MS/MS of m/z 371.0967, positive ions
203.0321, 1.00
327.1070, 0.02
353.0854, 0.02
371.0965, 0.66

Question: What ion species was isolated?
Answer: [M+H]+
Question: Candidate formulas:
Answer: C15H13F3N4O4 (+1.4 ppm), C13H18F4N4S2 (-4.0 ppm), C15H16F2N4O3S (-4.6 ppm), C11H20FN4O5PS (+4.9 ppm); 149 CHNOPSFCl formulas within 10 ppm
Question: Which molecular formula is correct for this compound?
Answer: C15H13F3N4O4
Question: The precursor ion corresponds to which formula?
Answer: C15H14F3N4O4+
Question: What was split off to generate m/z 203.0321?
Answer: C6H8N4O2
Question: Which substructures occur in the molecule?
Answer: carboxylic acid, amide, benzene ring, trifluoromethyl
Question: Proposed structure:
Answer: C1(C(=O)O)Cn2cnnc2CN1C(=O)c1ccc(OCC(F)(F)F)cc1
Question: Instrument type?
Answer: Bruker timsTOF Pro 2
Question: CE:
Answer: 20 eV
Question: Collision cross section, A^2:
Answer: 186.7
